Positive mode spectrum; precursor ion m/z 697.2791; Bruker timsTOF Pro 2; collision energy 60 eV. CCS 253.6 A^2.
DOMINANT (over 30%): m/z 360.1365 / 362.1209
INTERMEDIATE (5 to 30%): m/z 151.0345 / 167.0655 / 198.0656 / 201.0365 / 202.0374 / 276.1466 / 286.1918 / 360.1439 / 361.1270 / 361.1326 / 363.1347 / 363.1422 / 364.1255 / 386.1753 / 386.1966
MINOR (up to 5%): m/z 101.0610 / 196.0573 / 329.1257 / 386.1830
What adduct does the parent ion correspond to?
[2M+Na]+
Formula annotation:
C16H23N3O3S
Degree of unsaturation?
7
Structural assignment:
O=C(c1ccccc1)N1CCN(S(=O)(=O)N2CCCCC2)CC1
